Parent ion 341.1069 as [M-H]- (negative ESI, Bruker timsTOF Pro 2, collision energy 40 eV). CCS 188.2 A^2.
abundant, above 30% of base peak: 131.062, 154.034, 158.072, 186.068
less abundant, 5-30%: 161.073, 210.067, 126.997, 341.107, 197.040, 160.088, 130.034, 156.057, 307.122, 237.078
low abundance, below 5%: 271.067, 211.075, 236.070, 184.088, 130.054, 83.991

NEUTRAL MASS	342.1150
FORMULA	C17H18N4O2S
RDBE	11
SMILES	Cc1ccc2[nH]c(CNC(=O)c3csc(C4CCCO4)n3)nc2c1
